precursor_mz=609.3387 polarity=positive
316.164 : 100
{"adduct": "[2M+Na]+", "formula": "C15H23N3O3", "instrument": "Bruker timsTOF Pro 2", "collision_energy": "40 eV", "ccs": "257.3"}
